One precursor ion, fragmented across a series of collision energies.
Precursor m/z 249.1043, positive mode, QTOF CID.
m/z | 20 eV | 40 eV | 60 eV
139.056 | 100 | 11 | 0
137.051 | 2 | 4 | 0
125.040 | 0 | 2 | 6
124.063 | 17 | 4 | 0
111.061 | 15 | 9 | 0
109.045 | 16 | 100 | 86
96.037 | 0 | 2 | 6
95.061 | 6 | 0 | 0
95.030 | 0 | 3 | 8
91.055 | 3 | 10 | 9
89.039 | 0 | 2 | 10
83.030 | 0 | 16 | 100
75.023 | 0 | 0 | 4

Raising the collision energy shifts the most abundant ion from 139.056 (C8H8FO+) to 83.030 (C5H4F+).
Question: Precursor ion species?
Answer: [M+H]+
Question: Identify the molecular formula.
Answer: C13H13FN2O2
Question: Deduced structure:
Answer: Fc1cc(OCc2nc(C3CC3)no2)ccc1C
